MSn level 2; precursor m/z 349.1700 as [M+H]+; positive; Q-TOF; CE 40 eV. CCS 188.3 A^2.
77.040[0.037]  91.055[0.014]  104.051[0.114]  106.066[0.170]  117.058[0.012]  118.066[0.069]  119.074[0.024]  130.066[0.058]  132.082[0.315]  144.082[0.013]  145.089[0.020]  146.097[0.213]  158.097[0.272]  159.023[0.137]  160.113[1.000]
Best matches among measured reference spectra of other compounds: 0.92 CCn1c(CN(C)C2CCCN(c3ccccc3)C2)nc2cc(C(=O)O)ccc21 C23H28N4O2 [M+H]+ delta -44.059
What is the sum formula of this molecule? C17H24N4O2S
Q: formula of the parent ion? C17H25N4O2S+
Assign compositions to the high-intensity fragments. 160.113 C11H14N+, 158.097 C11H12N+, 146.097 C10H12N+, 132.082 C9H10N+, 130.066 C9H8N+, 118.066 C8H8N+, 106.066 C7H8N+, 104.051 C7H6N+
Annotated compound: 1-ethyl-N-methyl-N-(1-phenylpiperidin-3-yl)-1H-pyrazole-4-sulfonamide
Resolved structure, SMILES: CCn1cc(S(=O)(=O)N(C)C2CCCN(c3ccccc3)C2)cn1
